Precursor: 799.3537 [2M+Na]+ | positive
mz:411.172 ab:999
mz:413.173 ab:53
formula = C21H28N2O3S
instrument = Bruker timsTOF Pro 2
collision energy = 20 eV
ccs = 266.2
